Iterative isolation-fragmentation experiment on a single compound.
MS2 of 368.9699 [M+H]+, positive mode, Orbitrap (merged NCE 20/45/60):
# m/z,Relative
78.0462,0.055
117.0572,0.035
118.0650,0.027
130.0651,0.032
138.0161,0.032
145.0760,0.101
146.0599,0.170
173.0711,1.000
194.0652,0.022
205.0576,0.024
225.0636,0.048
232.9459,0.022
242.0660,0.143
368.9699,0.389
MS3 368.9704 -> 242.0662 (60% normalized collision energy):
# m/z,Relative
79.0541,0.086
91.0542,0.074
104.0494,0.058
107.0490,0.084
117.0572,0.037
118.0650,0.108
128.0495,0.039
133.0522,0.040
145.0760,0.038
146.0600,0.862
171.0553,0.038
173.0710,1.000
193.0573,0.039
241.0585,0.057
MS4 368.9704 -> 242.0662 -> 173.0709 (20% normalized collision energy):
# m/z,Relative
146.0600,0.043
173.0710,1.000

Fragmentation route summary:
C11H9F3IN2O+ -(I)-> C11H9F3N2O+ -(CF3)-> C10H9N2O+
{"formula": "C11H8F3IN2O", "smiles": "Cc1cc(I)ccc1-n1[nH]c(C(F)(F)F)cc1=O"}
